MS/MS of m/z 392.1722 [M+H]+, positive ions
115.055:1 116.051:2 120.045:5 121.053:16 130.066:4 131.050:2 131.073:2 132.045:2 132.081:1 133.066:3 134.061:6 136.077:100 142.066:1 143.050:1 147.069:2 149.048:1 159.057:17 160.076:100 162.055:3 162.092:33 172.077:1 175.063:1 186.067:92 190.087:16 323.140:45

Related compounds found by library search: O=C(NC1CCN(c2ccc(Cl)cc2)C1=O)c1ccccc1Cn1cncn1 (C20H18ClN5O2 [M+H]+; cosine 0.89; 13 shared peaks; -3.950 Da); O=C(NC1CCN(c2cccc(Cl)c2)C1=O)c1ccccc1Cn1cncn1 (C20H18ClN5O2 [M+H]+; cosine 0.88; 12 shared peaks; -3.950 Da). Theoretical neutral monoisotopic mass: 391.1644. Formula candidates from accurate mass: C21H21N5O3 (+1.2 ppm), C19H23F2N5S (+1.8 ppm), C13H25N7O5S (+2.9 ppm), C12H27ClFN5O6 (+3.9 ppm); 98 CHNOPSFCl formulas within 10 ppm. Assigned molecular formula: C21H21N5O3. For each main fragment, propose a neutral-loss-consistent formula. 323.140 C19H19N2O3+, 186.067 C10H8N3O+, 162.092 C10H12NO+, 160.076 C10H10NO+, 136.077 C8H10NO+. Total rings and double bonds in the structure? 14. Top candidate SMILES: COc1ccccc1N1CCC(NC(=O)c2ccccc2Cn2cncn2)C1=O. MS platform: Bruker timsTOF Pro 2. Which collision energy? 40 eV. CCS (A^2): 188.2.
